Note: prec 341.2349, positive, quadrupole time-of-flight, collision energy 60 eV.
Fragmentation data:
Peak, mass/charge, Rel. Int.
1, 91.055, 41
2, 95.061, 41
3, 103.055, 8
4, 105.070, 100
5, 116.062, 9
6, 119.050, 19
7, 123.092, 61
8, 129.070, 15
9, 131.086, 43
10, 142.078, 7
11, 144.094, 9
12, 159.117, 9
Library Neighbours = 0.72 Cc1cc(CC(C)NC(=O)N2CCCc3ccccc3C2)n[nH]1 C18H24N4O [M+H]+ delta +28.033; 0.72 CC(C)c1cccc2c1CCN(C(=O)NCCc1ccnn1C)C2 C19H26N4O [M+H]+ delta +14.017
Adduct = [M+H]+
Neutral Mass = 340.2263
Formula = C20H28N4O
Precursor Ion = C20H29N4O+
Diagnostic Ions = 91.055 = benzyl/tropylium
Smiles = Cc1ccc(C2CCCCN2C(=O)NC(C)Cc2cc(C)[nH]n2)cc1
